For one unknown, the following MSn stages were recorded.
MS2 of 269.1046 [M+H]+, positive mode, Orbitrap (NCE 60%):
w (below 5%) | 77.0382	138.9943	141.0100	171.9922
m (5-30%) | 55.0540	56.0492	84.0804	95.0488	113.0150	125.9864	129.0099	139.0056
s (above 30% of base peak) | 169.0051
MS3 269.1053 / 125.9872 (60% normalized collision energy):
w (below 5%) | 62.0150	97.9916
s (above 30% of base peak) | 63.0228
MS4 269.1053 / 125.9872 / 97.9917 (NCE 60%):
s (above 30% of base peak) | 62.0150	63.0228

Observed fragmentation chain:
C13H18ClN2O2+, minus C7H15N2O gives C6H3ClO+, minus CO gives C5H3Cl+
FORMULA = C13H17ClN2O2
SMILES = COc1cc(Cl)ccc1C(=O)NC1CCNCC1
